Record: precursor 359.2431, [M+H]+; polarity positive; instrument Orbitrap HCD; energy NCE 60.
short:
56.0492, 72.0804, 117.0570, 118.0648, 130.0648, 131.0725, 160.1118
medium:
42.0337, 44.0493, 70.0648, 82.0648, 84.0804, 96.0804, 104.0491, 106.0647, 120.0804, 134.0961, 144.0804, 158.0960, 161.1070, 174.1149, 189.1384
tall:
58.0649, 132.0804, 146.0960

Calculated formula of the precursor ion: C20H31N4O2+. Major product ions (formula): 146.0960 C10H12N+, 132.0804 C9H10N+, 84.0804 C5H10N+, 70.0648 C4H8N+, 58.0649 C3H8N+. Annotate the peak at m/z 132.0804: C9H10N+. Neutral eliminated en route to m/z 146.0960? C10H19N3O2. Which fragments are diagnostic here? 84.0804 = tetrahydropyridinium (piperidine type). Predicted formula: C20H30N4O2. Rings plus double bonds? 8. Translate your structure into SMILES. CC(=O)NC1CCCN(C(=O)CN2CCCN(c3ccccc3)CC2)C1.
